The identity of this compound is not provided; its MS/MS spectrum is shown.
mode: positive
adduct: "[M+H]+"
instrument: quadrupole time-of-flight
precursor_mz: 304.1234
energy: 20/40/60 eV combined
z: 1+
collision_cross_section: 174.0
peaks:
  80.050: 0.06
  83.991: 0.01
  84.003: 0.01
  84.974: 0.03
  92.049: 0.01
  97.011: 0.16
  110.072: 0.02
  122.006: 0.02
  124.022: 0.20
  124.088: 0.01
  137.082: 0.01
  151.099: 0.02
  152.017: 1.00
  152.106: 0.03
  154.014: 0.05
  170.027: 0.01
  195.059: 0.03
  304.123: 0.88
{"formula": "C14H17N5OS", "smiles": "CCc1nnc2n1CCN(C(=O)c1csc(C3CC3)n1)C2"}
